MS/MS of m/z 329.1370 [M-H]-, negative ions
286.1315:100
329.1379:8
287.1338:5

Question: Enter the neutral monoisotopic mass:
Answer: 330.1440
Question: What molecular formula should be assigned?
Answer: C15H18N6O3
Question: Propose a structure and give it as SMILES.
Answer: C1(n2cnc(C(N)=O)n2)CCCN(C(=O)Cc2cncc(O)c2)C1
Question: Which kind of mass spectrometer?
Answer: Bruker timsTOF Pro 2
Question: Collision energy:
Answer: 20 eV
Question: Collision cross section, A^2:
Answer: 169.4
